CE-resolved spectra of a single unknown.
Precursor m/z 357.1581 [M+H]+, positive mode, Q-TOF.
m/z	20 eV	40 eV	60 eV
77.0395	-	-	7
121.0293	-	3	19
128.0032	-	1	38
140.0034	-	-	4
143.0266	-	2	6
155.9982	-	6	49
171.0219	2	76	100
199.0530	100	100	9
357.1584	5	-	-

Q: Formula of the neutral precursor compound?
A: C17H25ClN2O4
Q: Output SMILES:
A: CCOc1cc(CN2CCCC2(COC)C(N)=O)cc(Cl)c1OC
